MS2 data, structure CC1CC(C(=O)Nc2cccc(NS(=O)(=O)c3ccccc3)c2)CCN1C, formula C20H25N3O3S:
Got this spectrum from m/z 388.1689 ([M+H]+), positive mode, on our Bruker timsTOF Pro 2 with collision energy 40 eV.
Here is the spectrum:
strong (>30%): 140.1075 [C8H14NO+]
medium (5-30%): 83.0862 [C6H11+] 96.0814 [C6H10N+] 112.1126 [C7H14N+] 232.1448 [C13H18N3O+]
weak (<5%): 122.0969 [C8H12N+] 229.1574
Ion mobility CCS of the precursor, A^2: 193.2
